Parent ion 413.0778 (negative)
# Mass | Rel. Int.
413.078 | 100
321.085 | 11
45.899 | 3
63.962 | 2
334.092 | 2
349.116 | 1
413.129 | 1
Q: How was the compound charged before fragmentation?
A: [M-H]-
Q: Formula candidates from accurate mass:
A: C19H11ClN10 (-1.4 ppm), C17H20F5O2PS (+2.2 ppm), C18H17F3N2O4S (-2.5 ppm), C9H19F4N6O4PS (-2.8 ppm), C10H20Cl2N10O2S (-4.3 ppm); 135 CHNOPSFCl formulas within 5 ppm
Q: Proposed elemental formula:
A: C18H17F3N2O4S
Q: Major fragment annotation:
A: 321.085 C16H12F3N2O2-
Q: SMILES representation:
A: c1cc(OC)c(NC(=O)c2cccc(C(F)(F)F)c2)cc1N1CCCS1(=O)=O
Q: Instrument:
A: Orbitrap ID-X
Q: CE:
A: NCE 20%
